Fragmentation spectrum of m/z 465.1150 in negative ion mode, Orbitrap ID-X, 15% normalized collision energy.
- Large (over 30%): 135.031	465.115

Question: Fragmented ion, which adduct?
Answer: [M+Cl]-
Question: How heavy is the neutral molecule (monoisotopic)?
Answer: 430.1441
Question: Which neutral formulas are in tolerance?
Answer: C9H20F6N10OS (+2.2 ppm), C24H19FN4O3 (+3.4 ppm), C13H24F6N4O3S (-4.0 ppm), C20H18N10S (+4.5 ppm), C10H22F4N6O8 (+4.8 ppm); 114 CHNOPSFCl formulas within 5 ppm
Question: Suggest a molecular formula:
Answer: C24H19FN4O3
Question: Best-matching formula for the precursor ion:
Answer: C24H19ClFN4O3-
Question: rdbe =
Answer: 17
Question: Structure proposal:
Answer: NC(=O)Nc1ccc(CNC(=O)c2ccccc2-c2ncc(-c3ccc(F)cc3)o2)cc1
